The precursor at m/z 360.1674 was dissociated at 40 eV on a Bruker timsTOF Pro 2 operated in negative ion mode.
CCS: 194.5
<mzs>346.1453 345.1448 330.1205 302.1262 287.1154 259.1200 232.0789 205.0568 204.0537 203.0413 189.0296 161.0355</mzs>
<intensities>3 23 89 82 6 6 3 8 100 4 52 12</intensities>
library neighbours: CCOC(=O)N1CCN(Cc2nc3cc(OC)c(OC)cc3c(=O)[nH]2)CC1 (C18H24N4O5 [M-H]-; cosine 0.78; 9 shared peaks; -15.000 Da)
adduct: [M-H]-
candidate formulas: C17H23N5O4 (-0.9 ppm), C17H29ClFN3S (-2.2 ppm), C17H26ClF2N3O (+4.0 ppm), C20H25ClFN3 (+7.1 ppm); 53 CHNOPSFCl formulas within 10 ppm
formula: C17H23N5O4
fragments: 345.1448 C16H19N5O4-, 330.1205 C15H16N5O4-, 302.1262 C14H16N5O3-, 189.0296 C9H5N2O3-, 161.0355 C8H5N2O2-
neutral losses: CH3 (a methyl radical) to 345.1448
rdbe: 9
groups: amide, methoxy, tertiary amine, benzene ring, piperazine, pyrimidine
smiles: COc1cc2nc(CN3CCN(CC(N)=O)CC3)[nH]c(=O)c2cc1OC
